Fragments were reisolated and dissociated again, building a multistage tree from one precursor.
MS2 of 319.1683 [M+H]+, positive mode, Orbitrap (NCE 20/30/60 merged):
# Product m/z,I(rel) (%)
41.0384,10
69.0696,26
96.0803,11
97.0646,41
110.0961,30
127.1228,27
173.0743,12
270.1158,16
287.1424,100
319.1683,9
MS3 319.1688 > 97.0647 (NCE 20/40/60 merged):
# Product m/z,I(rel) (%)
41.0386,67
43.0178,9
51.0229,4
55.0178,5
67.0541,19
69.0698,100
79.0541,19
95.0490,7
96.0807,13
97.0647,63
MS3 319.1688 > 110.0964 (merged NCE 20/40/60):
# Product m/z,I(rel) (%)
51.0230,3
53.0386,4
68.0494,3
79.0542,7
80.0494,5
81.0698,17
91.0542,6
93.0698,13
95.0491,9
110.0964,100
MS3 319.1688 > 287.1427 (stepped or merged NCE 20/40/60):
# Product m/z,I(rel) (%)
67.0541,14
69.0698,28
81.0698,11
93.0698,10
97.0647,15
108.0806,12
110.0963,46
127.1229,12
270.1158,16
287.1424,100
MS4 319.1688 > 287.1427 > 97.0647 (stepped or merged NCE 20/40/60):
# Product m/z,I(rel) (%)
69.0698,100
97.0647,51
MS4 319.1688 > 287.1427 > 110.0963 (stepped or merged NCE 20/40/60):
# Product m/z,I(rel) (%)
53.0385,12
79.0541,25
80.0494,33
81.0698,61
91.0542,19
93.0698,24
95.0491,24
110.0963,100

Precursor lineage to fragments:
C14H27N2O4S+ -(C8H18N2O3S)-> C6H9O+
C14H27N2O4S+ -(C7H15NO4S)-> C7H12N+
C14H27N2O4S+ -(CH4O)-> C13H23N2O3S+ -(C7H14N2O2S)-> C6H9O+
C14H27N2O4S+ -(CH4O)-> C13H23N2O3S+ -(C6H11NO3S)-> C7H12N+
1. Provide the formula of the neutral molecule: C14H26N2O4S
2. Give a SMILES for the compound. COC1(CS(=O)(=O)N2CC3CCCC3(N)C2)CCOCC1
